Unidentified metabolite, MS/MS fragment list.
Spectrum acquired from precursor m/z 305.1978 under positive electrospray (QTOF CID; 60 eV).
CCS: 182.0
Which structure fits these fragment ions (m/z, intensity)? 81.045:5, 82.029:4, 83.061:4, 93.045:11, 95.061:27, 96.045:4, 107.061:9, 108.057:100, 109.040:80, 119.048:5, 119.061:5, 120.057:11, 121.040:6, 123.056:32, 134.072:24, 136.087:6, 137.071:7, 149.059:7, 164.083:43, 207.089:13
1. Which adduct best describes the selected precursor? [M+H]+
2. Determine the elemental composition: C16H24N4O2
3. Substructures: amide, pyrazole
4. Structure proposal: n1cc(-c2nc(C)c(C(=O)NC(C)(C)C(C)(C)C)o2)cn1C
